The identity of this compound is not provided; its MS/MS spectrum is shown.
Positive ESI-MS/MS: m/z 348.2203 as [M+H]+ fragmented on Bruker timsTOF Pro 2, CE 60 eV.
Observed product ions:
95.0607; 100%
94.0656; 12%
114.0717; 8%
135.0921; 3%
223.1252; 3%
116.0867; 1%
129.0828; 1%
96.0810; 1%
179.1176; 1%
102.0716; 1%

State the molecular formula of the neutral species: C18H26FN5O. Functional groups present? amide, tertiary amine, nitrile, pyrrolidine, imidazole. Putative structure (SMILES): CN(CC1CC(F)CN1Cc1nccn1C)C(=O)C1(C#N)CCCC1.
